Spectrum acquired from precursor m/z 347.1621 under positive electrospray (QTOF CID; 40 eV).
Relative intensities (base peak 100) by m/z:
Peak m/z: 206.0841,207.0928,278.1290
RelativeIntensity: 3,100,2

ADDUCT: [M+H]+
CANDIDATE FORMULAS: C17H27ClO5 (+0.4 ppm), C19H18N6O (+1.8 ppm), C15H23FN2O6 (+2.3 ppm), C19H26N2S2 (+3.1 ppm), C9H24FN6O5P (+5.3 ppm); 64 CHNOPSFCl formulas within 10 ppm
FORMULA: C19H18N6O
FRAGMENTS: 207.0928 C14H11N2+
SMILES: [nH]1c(-c2ccc(CNC(=O)CCn3cncn3)cc2)nc2ccccc12
